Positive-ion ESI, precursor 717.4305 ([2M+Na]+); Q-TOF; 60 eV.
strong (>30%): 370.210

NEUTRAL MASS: 347.2209
FORMULA: C19H29N3O3
PRECURSOR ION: C38H58N6NaO6+
FRAGMENTS: 370.210 C19H29N3NaO3+
RDBE: 7
